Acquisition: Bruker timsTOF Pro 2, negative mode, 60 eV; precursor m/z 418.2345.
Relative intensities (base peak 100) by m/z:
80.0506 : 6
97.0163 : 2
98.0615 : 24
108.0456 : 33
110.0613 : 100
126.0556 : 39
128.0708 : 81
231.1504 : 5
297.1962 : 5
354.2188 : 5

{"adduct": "[M+HCOO]-", "formula": "C21H31N3O3", "groups": "amide, tertiary amine, benzene ring, piperidine", "smiles": "C(c1ccccc1)N1CCC(C)(C(=O)NCC2(C(N)=O)CCOCC2)CC1"}
